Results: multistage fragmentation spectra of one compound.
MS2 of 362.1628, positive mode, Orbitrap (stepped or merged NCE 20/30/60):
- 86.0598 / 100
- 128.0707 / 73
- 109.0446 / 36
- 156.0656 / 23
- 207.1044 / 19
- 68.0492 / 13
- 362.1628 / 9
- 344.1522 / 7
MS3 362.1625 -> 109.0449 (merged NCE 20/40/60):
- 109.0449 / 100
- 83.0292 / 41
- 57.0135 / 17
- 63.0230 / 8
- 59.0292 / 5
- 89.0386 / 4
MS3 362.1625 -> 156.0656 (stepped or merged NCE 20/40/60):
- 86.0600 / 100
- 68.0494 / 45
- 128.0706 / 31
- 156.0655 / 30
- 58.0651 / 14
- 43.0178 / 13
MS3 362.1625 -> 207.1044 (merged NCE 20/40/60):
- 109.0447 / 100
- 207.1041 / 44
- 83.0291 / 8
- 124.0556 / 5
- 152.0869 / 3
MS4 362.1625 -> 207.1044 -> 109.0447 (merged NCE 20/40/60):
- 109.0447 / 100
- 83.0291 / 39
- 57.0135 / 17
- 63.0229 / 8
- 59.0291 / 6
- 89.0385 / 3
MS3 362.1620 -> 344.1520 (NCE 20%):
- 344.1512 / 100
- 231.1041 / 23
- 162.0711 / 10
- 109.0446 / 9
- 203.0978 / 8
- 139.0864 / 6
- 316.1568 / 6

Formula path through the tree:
C17H21FN5O3+ -(C10H15N5O3)-> C7H6F+
C17H21FN5O3+ -(C10H11FN4)-> C7H10NO3+
C17H21FN5O3+ -(C7H9NO3)-> C10H12FN4+ -(C3H6N4)-> C7H6F+
C17H21FN5O3+ -(H2O)-> C17H19FN5O2+
1. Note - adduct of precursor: [M+H]+
2. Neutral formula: C17H20FN5O3
3. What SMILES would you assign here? CC(=O)N1CC(O)CC1C(=O)Nc1nnn(Cc2ccccc2F)c1C
